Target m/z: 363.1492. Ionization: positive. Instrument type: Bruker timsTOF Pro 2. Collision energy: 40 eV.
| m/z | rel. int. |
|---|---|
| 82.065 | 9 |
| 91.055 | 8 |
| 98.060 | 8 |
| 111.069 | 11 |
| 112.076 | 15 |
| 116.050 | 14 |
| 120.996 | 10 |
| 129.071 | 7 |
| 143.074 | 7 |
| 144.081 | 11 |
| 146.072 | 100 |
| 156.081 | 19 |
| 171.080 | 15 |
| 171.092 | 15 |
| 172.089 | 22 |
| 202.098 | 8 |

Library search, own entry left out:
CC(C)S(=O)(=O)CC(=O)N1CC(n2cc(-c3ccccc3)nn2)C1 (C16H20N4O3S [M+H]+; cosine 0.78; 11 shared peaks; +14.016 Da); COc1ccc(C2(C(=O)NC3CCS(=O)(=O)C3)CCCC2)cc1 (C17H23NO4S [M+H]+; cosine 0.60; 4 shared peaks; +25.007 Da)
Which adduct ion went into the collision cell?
[M+H]+
Molecular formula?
C17H22N4O3S
Give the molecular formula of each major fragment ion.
171.092 C11H11N2+; 146.072 C8H8N3+; 120.996 C3H5O3S+; 112.076 C6H10NO+; 98.060 C5H8NO+; 82.065 C5H8N+
SMILES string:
CC(C)S(=O)(=O)C(C)C(=O)N1CC(n2cc(-c3ccccc3)nn2)C1
